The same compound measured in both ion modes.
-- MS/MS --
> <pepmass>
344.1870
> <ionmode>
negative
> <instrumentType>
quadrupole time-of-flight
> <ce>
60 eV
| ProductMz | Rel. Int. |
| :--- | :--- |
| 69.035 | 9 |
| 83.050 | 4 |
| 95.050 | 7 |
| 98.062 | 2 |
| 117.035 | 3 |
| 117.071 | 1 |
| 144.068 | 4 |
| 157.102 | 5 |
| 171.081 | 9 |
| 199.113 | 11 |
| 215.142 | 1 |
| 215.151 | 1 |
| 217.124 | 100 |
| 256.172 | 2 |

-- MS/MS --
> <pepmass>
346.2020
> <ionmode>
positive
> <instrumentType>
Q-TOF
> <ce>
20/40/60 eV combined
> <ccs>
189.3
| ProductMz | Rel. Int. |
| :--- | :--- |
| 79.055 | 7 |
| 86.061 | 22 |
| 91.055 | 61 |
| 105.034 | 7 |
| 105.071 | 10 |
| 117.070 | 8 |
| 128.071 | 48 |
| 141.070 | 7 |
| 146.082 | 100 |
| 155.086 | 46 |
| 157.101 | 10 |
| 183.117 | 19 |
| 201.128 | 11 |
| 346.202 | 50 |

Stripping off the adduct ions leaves 345.1943 from 344.1870 as [M-H]-, 345.1947 from 346.2020 as [M+H]+.
- Deduce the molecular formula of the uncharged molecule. C20H27NO4
- MS2 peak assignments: from the [M-H]- precursor, 217.124 C14H17O2-, 199.113 C14H15O-, 171.081 C12H11O-, 95.050 C6H7O-, 69.035 C4H5O-
- 2D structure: O=C(O)CC1CN(C(=O)CC2CCC(c3ccccc3)CC2)CCO1
